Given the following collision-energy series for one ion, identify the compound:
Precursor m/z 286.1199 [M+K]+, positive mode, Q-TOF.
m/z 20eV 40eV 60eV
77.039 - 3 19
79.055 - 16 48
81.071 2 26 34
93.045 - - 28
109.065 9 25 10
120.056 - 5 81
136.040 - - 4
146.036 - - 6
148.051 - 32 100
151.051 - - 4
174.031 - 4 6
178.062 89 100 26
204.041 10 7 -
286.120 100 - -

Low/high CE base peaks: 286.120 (C15H21KNO2+) / 148.051 (C7H11KN+).
Note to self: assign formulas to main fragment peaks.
178.062 C8H13KNO+, 148.051 C7H11KN+, 109.065 C7H9O+, 81.071 C6H9+, 79.055 C6H7+, 77.039 C6H5+
Which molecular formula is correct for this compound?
C15H21NO2
Propose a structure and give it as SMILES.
CC1(c2ccccc2)CCCN(CCC(=O)O)C1
Compound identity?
3-(3-methyl-3-phenylpiperidin-1-yl)propanoic acid
